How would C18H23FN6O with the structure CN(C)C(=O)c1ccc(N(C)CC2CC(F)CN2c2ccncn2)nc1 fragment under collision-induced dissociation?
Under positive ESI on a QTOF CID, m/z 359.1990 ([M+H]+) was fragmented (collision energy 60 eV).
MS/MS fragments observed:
+++ (over 30%): [180.0936, 160.0874]
++ (5 to 30%): [204.1137, 149.0715, 135.0559, 134.0727, 133.0764, 132.0583, 119.0607, 108.0564, 82.0658, 80.0501]
Ion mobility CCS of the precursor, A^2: 176.3
